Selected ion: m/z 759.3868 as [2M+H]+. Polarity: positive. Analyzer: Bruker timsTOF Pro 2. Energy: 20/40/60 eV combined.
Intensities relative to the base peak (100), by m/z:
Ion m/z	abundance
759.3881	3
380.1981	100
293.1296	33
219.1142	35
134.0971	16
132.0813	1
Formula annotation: C22H25N3O3. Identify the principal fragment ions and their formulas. 380.1981 C22H26N3O3+; 293.1296 C18H17N2O2+; 219.1142 C12H15N2O2+; 134.0971 C9H12N+. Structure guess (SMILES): CC1Cc2ccccc2N1C(=O)CNc1cccc(C(=O)N2CCOCC2)c1.
